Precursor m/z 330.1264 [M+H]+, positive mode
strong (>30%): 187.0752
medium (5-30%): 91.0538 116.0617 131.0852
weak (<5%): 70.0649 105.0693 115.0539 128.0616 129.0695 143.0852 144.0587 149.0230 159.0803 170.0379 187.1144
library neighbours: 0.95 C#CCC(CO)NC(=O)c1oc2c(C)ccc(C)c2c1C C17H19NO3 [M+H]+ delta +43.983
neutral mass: 329.1198
formula: C17H19N3O2S
fragments: 187.0752 C12H11O2+, 131.0852 C10H11+, 129.0695 C10H9+, 116.0617 C9H8+
groups: amide, benzene ring, furan
smiles: CCCc1nnc(NC(=O)c2oc3cc(C)c(C)cc3c2C)s1
instrument: Orbitrap ID-X
collision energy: 60% (normalized)
